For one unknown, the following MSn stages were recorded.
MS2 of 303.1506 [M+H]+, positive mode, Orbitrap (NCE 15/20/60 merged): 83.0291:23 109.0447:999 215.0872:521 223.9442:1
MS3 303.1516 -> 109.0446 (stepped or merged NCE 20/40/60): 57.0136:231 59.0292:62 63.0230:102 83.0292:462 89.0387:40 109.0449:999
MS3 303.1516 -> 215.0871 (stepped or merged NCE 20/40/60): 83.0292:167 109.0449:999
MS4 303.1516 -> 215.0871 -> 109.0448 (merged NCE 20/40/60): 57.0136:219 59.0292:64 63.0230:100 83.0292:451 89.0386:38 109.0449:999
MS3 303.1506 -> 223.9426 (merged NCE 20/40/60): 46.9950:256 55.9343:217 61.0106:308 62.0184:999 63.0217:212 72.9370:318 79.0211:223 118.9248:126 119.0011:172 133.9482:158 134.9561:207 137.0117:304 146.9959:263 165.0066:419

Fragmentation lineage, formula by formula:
C17H20FN2O2+ -(C10H14N2O2)-> C7H6F+
C17H20FN2O2+ -(C3H8N2O)-> C14H12FO+ -(C7H6O)-> C7H6F+
Q: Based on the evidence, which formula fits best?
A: C17H19FN2O2
Q: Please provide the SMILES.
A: CC(NCc1ccc(OCc2cccc(F)c2)cc1)C(N)=O
Q: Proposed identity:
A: Safinamide
